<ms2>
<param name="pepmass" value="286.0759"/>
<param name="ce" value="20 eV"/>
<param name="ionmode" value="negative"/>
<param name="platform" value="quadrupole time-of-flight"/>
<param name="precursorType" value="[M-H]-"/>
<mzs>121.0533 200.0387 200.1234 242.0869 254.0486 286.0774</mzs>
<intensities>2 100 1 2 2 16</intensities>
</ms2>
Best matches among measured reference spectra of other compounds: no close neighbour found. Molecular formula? C12H17NO5S. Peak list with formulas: 200.0387 C8H10NO3S-. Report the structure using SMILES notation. COc1ccc(C)cc1S(=O)(=O)NCCCC(=O)O. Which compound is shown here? 4-(2-methoxy-5-methylbenzenesulfonamido)butanoic acid.
